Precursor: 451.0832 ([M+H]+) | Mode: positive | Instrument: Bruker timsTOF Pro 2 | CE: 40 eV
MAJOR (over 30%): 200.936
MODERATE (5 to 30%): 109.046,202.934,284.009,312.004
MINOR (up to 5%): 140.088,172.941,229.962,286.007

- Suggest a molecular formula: C21H21BrF2N2O2
- Assign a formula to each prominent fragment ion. 312.004 C13H12BrFNO2+; 284.009 C12H12BrFNO+
- Report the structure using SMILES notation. CN(Cc1cccc(F)c1)C(=O)C1CCCN(C(=O)c2ccc(Br)c(F)c2)C1
- Any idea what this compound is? 1-(4-bromo-3-fluorobenzoyl)-N-[(3-fluorophenyl)methyl]-N-methylpiperidine-3-carboxamide
